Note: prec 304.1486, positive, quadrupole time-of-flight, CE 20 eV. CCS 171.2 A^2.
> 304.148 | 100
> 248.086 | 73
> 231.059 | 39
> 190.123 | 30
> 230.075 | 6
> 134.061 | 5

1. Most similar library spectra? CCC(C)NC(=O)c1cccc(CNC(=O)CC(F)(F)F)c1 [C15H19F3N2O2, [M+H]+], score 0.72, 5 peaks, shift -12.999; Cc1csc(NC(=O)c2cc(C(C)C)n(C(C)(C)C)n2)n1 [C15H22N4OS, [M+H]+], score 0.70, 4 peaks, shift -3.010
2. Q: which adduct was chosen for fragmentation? [M+H]+
3. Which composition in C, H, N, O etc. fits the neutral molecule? C16H21N3OS
4. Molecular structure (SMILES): Cn1ccnc1SCc1cccc(C(=O)NC(C)(C)C)c1
